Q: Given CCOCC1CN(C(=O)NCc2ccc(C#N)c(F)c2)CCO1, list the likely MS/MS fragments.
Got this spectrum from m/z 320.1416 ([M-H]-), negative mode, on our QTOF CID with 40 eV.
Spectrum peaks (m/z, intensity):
# large [above 30% of base peak]
120.025 [C7H3FN-]
# medium [5-30%]
100.020 [C7H2N-]	175.031
